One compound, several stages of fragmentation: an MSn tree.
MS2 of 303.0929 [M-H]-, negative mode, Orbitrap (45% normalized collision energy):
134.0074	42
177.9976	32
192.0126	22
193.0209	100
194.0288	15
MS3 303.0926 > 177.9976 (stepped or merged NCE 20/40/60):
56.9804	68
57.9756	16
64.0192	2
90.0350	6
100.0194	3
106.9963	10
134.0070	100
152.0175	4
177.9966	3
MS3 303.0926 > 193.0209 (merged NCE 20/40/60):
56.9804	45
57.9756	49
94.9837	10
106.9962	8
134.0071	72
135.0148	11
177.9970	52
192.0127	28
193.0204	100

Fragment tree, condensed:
C14H15N4O2S- -(C6H11N3)-> C8H4NO2S-
C14H15N4O2S- -(C5H8N3)-> C9H7NO2S-
1. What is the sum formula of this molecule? C14H16N4O2S
2. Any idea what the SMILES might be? N(CCn1ccnc1)Cc1cc2cc(C(=O)OC)[nH]c2s1
